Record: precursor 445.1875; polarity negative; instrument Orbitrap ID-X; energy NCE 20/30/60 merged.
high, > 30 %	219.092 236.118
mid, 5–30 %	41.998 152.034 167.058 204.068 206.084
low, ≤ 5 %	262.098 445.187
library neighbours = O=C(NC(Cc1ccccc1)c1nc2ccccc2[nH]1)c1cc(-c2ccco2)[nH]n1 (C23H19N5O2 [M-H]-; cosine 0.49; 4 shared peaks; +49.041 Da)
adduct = [M-H]-
neutral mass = 446.1954
formula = C25H26N4O4
diagnostic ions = 41.998 = cyanate
rdbe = 15
name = 1-[2-(1H-INDOL-3-YL)-2-(PYRIDIN-3-YL)ETHYL]-3-(3,4,5-TRIMETHOXYPHENYL)UREA
smiles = COc1cc(NC(=O)NCC(c2cccnc2)c2c[nH]c3ccccc23)cc(OC)c1OC
